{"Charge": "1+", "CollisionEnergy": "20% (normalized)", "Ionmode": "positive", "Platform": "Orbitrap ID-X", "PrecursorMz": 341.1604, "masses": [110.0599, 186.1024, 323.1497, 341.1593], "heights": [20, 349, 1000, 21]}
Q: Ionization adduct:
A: [M+H]+
Q: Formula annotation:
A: C18H20N4O3
Q: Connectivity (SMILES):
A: Cc1noc(C)c1CC(=O)NCC(O)c1ccc(-n2cccn2)cc1
